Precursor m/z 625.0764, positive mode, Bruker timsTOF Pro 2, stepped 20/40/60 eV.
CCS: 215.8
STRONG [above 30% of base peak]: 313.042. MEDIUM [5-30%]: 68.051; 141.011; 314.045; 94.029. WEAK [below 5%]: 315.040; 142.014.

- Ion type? [2M+H]+
- So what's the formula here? C13H13ClN2O3S
- Identify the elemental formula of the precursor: C26H27Cl2N4O6S2+
- Structure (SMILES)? CS(=O)(=O)c1ccc(CNC(=O)c2ccc[nH]2)cc1Cl
